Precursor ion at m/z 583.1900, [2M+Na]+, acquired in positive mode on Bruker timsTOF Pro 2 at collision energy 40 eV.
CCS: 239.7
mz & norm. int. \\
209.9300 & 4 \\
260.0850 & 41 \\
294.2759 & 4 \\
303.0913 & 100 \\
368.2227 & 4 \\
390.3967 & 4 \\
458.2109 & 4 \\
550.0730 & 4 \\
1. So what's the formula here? C12H16N4O2S
